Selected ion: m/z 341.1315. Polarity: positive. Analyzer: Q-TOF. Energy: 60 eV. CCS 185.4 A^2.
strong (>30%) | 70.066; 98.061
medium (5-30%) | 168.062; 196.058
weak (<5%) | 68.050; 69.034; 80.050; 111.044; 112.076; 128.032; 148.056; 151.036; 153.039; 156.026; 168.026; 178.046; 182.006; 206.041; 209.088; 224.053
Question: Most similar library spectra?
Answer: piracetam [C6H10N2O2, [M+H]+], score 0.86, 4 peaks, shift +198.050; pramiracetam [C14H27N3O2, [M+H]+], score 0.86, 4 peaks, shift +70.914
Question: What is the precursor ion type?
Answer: [M+H]+
Question: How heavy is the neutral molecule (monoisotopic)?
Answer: 340.1235
Question: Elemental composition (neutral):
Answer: C16H18F2N2O4
Question: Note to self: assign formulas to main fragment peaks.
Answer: 196.058 C10H8F2NO+, 168.062 C9H8F2N+, 168.026 C8H4F2NO+, 98.061 C5H8NO+, 70.066 C4H8N+
Question: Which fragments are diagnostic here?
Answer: 70.066 = pyrrolinium (proline/pyrrolidine immonium)
Question: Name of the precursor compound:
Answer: ethyl 2-(1-acetylpyrrolidine-3-amido)-4,5-difluorobenzoate
Question: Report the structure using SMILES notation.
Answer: CCOC(=O)c1cc(F)c(F)cc1NC(=O)C1CCN(C(C)=O)C1
